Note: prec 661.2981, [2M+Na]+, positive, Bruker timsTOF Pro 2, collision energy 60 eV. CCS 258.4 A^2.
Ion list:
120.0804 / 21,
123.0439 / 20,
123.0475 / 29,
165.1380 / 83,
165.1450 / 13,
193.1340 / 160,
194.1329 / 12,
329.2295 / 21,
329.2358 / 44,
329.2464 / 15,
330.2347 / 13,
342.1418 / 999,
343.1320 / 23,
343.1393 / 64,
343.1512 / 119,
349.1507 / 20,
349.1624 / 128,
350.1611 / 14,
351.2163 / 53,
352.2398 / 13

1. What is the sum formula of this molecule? C16H21N3O4
2. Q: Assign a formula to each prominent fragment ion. 342.1418 C16H21N3NaO4+
3. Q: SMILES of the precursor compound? Cc1cc(C(=O)N2CCOCC2c2nnc(C(C)C)o2)c(C)o1
4. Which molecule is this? 4-(2,5-dimethylfuran-3-carbonyl)-3-[5-(propan-2-yl)-1,3,4-oxadiazol-2-yl]morpholine
